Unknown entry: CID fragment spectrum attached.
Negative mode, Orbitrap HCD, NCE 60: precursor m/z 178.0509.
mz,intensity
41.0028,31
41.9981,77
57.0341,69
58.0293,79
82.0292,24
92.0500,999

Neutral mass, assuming [M-H]-: 178.0509 + 1.0073 = 179.0582 Da.
Within 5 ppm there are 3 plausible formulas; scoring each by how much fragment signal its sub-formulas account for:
C9H9NO3 -0.4 ppm, 100%
C7H11F2NS +0.8 ppm, 78%
C4H10ClN5O +4.4 ppm, 22%
m/z 58.0293 cannot arise from C7H11F2NS, but from C9H9NO3 it is readily C2H4NO-.
Fragments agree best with C9H9NO3, which has 6 rings plus double bonds and a -0.4 ppm error.
Which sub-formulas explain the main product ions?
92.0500 C6H6N-, loss of C3H2O3
58.0293 C2H4NO-, loss of C7H4O2
41.9981 CNO-, loss of C8H8O2; cyanate
41.0028 C2HO-, loss of C7H7NO2
Superclass/class: Benzene and substituted derivatives
What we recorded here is 4-Acetamidobenzoic acid, with formula C9H9NO3 and SMILES CC(=O)Nc1ccc(C(=O)O)cc1.
